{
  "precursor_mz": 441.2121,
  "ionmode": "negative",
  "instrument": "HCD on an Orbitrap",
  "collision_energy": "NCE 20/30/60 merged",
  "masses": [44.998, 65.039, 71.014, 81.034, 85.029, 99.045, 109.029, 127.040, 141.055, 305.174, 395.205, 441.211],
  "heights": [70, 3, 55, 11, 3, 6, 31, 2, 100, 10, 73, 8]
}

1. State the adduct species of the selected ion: [M+HCOO]-
2. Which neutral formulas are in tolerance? C19H38Cl2N2S (+1.6 ppm), C21H32O7 (-2.3 ppm), C19H32ClF3N2O (-4.1 ppm), C17H28N6O5 (+4.5 ppm); 33 CHNOPSFCl formulas within 5 ppm
3. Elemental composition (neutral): C21H32O7
4. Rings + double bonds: 6
5. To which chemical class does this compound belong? Organooxygen compounds / Carbohydrates and carbohydrate conjugates
6. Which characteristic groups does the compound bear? lactone; alcohol; methoxy
7. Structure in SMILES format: COC1OC(O)C2(CCC3(O2)C(C)CC2OC(=O)C4(C)CCCC3(C)C24)C1O
